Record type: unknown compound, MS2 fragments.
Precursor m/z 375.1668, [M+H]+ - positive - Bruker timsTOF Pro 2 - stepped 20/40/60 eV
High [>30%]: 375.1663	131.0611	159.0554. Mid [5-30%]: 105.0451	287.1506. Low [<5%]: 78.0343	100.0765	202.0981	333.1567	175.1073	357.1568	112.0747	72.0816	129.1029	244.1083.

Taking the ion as [M+H]+, the neutral mass is 375.1668 - 1.0073 = 374.1595 Da.
Accurate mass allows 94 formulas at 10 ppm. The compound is C18H22N4O5 (+1.3 ppm, 10 rings plus double bonds).
Fragments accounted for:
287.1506 C15H19N4O2+, loss of C3H4O3
159.0554 C9H7N2O+, loss of C9H16N2O4
131.0611 C8H7N2+, loss of C10H16N2O5
100.0765 C5H10NO+, loss of C13H13N3O4; methylene-morpholinium
78.0343 C5H4N+, loss of C13H19N3O5
Proposed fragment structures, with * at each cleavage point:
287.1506 *CN(*)CC1CN(C(=O)Cc2cn3ccccc3n2)CCO1
159.0554 *C(=O)Cc1cn2ccccc2n1
131.0611 *Cc1cn2ccccc2n1
100.0765 *CC1CN(*)CCO1
Everything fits CC(=O)N(CC(=O)O)CC1CN(C(=O)Cc2cn3ccccc3n2)CCO1, a C18H22N4O5 molecule.
